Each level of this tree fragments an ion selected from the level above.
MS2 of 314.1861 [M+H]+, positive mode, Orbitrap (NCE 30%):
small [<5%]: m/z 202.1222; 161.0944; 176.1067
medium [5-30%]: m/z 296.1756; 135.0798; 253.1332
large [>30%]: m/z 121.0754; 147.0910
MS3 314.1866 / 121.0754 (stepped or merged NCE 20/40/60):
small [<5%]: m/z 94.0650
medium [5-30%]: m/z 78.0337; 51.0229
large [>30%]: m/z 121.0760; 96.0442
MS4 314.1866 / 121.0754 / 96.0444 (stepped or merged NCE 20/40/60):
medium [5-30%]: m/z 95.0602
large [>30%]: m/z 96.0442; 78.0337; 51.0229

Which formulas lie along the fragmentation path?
C18H24N3O2+, minus C11H15NO2 gives C7H9N2+
formula	C18H23N3O2
smiles	COc1ccc(C(O)CN2CCN(c3ccccn3)CC2)cc1
name	1-(4-METHOXYPHENYL)-2-[4-(PYRIDIN-2-YL)PIPERAZIN-1-YL]ETHAN-1-OL
